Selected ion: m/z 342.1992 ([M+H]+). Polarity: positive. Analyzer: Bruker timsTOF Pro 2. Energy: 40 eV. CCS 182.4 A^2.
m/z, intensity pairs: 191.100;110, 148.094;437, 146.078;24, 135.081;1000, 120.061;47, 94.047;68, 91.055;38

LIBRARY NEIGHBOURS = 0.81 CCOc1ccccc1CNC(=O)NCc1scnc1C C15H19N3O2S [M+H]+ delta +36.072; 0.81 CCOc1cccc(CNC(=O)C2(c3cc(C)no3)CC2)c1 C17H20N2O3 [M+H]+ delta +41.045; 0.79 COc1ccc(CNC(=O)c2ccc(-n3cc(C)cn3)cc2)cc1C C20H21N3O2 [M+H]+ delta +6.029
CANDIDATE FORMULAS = C17H25F2N3O2 (+1.3 ppm), C16H30ClF2NO2 (-4.1 ppm), C15H24F5N3 (+8.5 ppm), C15H27N5O2S (+9.9 ppm); 31 CHNOPSFCl formulas within 10 ppm
FORMULA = C17H25F2N3O2
PRECURSOR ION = C17H26F2N3O2+
SMILES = COc1ccc(CNC(=O)NC2CCN(CC(F)F)CC2)cc1C
